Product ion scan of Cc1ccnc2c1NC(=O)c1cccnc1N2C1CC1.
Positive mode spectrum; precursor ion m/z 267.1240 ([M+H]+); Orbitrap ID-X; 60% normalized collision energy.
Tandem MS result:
53.038 28
80.049 100 C5H6N+
107.060 62 C6H7N2+
161.071 16 C9H9N2O+
182.071 19 C11H8N3+
184.087 50 C11H10N3+
197.082 37 C11H9N4+
198.066 14 C11H8N3O+
198.090 71
225.078 23 C12H9N4O+
226.085 90 C12H10N4O+
227.093 66 C12H11N4O+
251.093 15 C14H11N4O+
